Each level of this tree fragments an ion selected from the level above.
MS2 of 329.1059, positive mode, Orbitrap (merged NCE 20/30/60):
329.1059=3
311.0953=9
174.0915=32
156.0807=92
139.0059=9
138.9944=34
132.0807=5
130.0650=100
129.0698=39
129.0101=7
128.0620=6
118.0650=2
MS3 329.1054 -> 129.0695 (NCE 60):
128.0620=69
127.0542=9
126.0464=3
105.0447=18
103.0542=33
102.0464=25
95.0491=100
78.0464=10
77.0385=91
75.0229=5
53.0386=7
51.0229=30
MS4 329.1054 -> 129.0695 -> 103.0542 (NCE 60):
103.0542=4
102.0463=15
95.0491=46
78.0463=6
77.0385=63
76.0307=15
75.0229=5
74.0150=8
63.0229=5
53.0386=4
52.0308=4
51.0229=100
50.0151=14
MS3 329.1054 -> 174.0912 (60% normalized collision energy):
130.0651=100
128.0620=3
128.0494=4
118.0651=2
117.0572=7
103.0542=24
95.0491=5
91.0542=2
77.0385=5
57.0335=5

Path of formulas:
C18H18ClN2O2+ -(C8H9ClN2O2)-> C10H9+ -(C2H2)-> C8H7+
C18H18ClN2O2+ -(C7H6ClNO)-> C11H12NO+
Adduct: [M+H]+
Formula: C18H17ClN2O2
Smiles: O=C(NC(CO)Cc1c[nH]c2ccccc12)c1ccc(Cl)cc1
